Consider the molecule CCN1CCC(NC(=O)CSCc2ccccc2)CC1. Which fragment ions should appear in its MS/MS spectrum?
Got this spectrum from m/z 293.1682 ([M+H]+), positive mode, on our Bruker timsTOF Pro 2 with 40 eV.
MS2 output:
mz,intensity,formula
84.082,15,C5H10N+
91.055,82,C7H7+
110.097,11,C7H12N+
112.113,100,C7H14N+
129.139,4,C7H17N2+
248.111,2,C14H18NOS+
293.169,3,C16H25N2OS+
CCS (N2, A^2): 165.9
